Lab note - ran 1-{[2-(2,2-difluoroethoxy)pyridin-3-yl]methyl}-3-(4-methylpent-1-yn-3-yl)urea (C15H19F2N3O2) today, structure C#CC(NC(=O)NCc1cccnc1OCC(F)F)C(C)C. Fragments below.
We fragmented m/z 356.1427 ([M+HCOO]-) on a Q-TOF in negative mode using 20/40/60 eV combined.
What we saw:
310.137 (100), 290.131 (67), 284.122 (90), 228.114 (53), 213.048 (17), 184.052 (26), 148.028 (31), 139.088 (16)
